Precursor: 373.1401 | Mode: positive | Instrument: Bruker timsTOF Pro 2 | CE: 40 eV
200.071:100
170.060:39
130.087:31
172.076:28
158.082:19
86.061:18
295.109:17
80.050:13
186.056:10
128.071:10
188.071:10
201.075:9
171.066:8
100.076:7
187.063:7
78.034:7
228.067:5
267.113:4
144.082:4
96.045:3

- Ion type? [M+H]+
- Candidate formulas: C13H26Cl2N4O4 (-0.8 ppm), C19H20N2O6 (+1.8 ppm), C14H29ClN2O3S2 (+5.4 ppm), C8H21F4N6O4P (+8.1 ppm), C22H22ClFO2 (+9.6 ppm); 108 CHNOPSFCl formulas within 10 ppm
- Formula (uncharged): C19H20N2O6
- Assigned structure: C(=O)(COc1ccc(Oc2ccccn2)cc1)N1CC(O)CC1C(=O)OC
